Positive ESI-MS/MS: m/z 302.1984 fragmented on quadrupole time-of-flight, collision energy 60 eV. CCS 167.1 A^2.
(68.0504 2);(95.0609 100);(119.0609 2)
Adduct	[M+H]+
Formula	C16H23N5O
Fragments	95.0609 C5H7N2+
Rdbe	8
Smiles	COCc1nccc(C2CCCN(Cc3ccnn3C)C2)n1
